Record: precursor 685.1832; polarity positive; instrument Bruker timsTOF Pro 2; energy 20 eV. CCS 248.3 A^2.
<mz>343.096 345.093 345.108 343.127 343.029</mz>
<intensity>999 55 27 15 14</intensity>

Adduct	[2M+H]+
Formula	C17H15ClN4O2
Precursor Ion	C34H31Cl2N8O4+
Fragments	343.096 C17H16ClN4O2+
